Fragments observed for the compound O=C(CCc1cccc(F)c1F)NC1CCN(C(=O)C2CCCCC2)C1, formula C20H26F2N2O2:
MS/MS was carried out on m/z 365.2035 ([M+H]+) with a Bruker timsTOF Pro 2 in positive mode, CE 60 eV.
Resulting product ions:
> 30 %: [83.086, 141.052]
5–30 %: [70.066, 87.092, 101.039, 121.045, 127.036]
≤ 5 %: [91.054, 115.036, 139.037]
CCS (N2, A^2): 181.2
